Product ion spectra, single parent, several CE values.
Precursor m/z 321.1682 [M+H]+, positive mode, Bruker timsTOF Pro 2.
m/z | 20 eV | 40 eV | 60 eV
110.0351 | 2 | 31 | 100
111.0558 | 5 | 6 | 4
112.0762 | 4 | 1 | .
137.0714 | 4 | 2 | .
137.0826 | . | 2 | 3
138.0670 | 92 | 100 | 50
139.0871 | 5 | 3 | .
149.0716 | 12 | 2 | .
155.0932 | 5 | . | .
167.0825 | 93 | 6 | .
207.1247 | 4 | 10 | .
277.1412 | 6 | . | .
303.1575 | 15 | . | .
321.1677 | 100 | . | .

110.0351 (C4H4N3O+) becomes the base peak at high energy, while 321.1677 (C14H21N6O3+) holds that role at low energy.
Peak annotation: 303.1575 C14H19N6O2+; 207.1247 C10H15N4O+; 167.0825 C8H11N2O2+; 149.0716 C8H9N2O+; 138.0670 C6H8N3O+; 110.0351 C4H4N3O+
Assigned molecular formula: C14H20N6O3
2D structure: CCn1nc(C)c(C(=O)NC2COCC2Oc2cnn(C)c2)n1
